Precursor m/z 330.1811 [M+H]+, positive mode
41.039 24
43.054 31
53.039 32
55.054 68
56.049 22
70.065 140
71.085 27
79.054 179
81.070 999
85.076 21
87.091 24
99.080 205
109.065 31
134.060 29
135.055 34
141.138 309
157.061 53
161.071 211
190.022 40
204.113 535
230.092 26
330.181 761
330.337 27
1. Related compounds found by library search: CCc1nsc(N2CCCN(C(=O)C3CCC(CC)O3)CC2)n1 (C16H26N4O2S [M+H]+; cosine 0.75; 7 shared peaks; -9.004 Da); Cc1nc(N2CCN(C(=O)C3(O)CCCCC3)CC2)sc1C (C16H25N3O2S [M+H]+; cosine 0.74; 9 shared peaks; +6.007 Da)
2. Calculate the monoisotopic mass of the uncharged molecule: 329.1739
3. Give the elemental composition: C18H23N3O3
4. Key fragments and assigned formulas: 204.113 C11H14N3O+, 141.138 C8H17N2+, 81.070 C6H9+
5. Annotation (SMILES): CC1(C)CCC(C(=O)N2CCN(c3nc4ccccc4o3)CC2)O1
6. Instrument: Orbitrap ID-X
7. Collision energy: merged NCE 20/45/60
